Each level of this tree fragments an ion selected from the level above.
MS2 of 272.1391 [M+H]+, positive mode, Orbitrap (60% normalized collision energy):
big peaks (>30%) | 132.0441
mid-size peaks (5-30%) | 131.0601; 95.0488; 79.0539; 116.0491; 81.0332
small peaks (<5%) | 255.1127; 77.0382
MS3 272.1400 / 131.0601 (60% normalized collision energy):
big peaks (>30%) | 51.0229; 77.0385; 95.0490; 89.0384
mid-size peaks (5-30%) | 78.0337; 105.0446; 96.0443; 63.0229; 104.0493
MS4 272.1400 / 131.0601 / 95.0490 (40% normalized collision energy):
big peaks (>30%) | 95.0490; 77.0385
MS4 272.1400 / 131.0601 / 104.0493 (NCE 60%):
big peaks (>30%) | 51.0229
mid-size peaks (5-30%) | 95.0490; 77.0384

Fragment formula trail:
C15H18N3O2+, minus C7H11NO2 gives C8H7N2+, minus CHN gives C7H6N+
Question: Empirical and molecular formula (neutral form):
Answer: C15H17N3O2
Question: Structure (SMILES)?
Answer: n1c(-c2ccc(CN)cc2)noc1C1CC2CCC1O2
